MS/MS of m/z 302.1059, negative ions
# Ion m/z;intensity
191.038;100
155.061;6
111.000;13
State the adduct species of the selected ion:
[M-H]-
What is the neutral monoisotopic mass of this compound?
303.1138
What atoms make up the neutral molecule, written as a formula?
C16H18ClN3O
Determine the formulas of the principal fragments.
191.038 C10H8ClN2-; 155.061 C10H7N2-; 111.000 C6H4Cl-
Fragment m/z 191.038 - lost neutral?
C6H9NO
Structure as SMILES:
C=CCCC(=O)NCC(c1ccc(Cl)cc1)n1ccnc1
Instrument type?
Bruker timsTOF Pro 2
Which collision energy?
stepped 20/40/60 eV
CCS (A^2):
173.9
